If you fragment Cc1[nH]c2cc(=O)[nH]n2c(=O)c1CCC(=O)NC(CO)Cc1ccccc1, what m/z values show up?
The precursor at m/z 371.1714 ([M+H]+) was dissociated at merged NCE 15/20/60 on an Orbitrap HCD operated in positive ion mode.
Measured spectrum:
Low [0-5%]: 94.0651	124.0506 [C5H6N3O+]	150.0550	164.0820 [C8H10N3O+] | Mid [5-30%]: 91.0542 [C7H7+]	117.0699 [C9H9+]	122.0601	152.1070 [C9H14NO+]	192.0769 [C9H10N3O2+]	219.0878 [C10H11N4O2+]	371.1712 [C19H23N4O4+] | High [30-100%]: 178.0612 [C8H8N3O2+]	220.0716 [C10H10N3O3+]	353.1606 [C19H21N4O3+]
